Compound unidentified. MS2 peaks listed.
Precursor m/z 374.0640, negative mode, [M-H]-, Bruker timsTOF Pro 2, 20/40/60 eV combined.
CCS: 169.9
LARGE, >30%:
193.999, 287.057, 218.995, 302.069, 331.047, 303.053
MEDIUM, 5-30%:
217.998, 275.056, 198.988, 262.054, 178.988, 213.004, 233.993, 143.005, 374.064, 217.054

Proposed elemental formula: C14H13ClF3N5O2. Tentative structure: O=C(O)C1CCCN1Cc1nnnn1-c1ccc(Cl)cc1C(F)(F)F.
